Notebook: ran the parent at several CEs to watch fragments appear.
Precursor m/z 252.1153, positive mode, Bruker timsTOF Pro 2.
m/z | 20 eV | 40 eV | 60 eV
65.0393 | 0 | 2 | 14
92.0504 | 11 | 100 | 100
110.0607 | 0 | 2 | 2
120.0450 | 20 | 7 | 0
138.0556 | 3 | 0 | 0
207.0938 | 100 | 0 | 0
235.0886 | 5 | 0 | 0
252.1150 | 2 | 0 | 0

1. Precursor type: [M+H]+
2. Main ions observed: 207.0938 C11H12FN2O+
3. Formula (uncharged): C12H14FN3O2
4. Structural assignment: Cc1cccc(C(=O)N2CC(F)CC2C(N)=O)n1
